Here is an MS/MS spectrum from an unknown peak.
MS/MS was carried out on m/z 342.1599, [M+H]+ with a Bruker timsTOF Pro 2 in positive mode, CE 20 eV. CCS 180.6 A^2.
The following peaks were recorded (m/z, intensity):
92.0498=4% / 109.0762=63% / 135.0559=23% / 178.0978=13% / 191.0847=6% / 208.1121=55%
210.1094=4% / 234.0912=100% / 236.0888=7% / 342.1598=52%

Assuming [M+H]+, subtracting the adduct gives 342.1599 - 1.0073 = 341.1526 Da for the neutral.
Mass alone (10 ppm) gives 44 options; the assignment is C14H23N5O3S, error +1.4 ppm, RDBE 6.
My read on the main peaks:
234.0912 C8H16N3O3S+, loss of C6H8N2
208.1121 C7H18N3O2S+, loss of C7H6N2O
191.0847 C7H15N2O2S+, loss of C7H9N3O
178.0978 C9H12N3O+, loss of C5H12N2O2S
135.0559 C7H7N2O+, loss of C7H17N3O2S
109.0762 C6H9N2+, loss of C8H15N3O3S
92.0498 C6H6N+, loss of C8H18N4O3S
Structural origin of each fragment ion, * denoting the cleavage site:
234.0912 *C(=O)NCCN1CCN(S(C)(=O)=O)CC1
208.1121 *NCCN1CCN(S(C)(=O)=O)CC1
191.0847 *CCN1CCN(S(C)(=O)=O)CC1
178.0978 *CCNC(=O)NCc1ccccn1
Confirmed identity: 3-[2-(4-methanesulfonylpiperazin-1-yl)ethyl]-1-[(pyridin-2-yl)methyl]urea, C14H23N5O3S, c1(CNC(=O)NCCN2CCN(S(C)(=O)=O)CC2)ccccn1
